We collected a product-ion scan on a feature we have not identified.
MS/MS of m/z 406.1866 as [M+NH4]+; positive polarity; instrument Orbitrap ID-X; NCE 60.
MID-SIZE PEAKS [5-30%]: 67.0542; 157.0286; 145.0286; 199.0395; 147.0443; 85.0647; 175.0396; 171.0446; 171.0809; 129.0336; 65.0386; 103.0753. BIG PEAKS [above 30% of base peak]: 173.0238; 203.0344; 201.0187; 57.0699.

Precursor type [M+NH4]+; M(neutral) = 406.1866 - 18.0338 = 388.1528 Da.
Only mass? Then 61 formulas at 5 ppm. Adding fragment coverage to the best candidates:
C21H24O7 +1.5 ppm, 100%
C22H20N4O3 -2.0 ppm, 71%
C13H22FN8O3P -2.3 ppm, 65%
m/z 201.0187 unexplained by C22H20N4O3; explained by C21H24O7 as C11H5O4+.
Taking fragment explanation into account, C21H24O7 ranks highest (+1.5 ppm; RDBE 10).
MS2 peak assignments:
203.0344 C11H7O4+, loss of C10H21NO3
201.0187 C11H5O4+, loss of C10H23NO3
199.0395 C12H7O3+, loss of C9H21NO4
175.0396 C10H7O3+, loss of C11H21NO4
173.0238 C10H5O3+, loss of C11H23NO4
157.0286 C10H5O2+, loss of C11H23NO5
85.0647 C5H9O+, loss of C16H19NO6
67.0542 C5H7+, loss of C16H21NO7
57.0699 C4H9+, loss of C17H19NO7; butyl cation
The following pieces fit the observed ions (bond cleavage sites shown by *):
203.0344 *Oc1c2occc2cc2ccc(=O)oc12
201.0187 *Oc1c2occc2cc2ccc(=O)oc12
85.0647 *C(=O)CC(C)C
57.0699 *CC(C)C
This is Heraclenol 2'-O-isovalerate (C21H24O7): CC(C)CC(=O)OC(COc1c2occc2cc2ccc(=O)oc12)C(C)(C)O
How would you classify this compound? Phenylpropanoids and polyketides > Coumarins and derivatives > Furanocoumarins
